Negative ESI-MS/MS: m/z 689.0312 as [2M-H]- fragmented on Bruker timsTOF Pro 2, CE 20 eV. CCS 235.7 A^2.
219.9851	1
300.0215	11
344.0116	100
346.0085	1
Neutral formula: C12H12ClN3O5S. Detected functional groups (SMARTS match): carboxylic acid, methoxy, sulfonamide, benzene ring, pyrazole, aryl chloride. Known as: 3-(3-chloro-4-methoxybenzenesulfonamido)-1-methyl-1H-pyrazole-5-carboxylic acid. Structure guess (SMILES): Cn1nc(NS(=O)(=O)c2ccc(OC)c(Cl)c2)cc1C(=O)O.
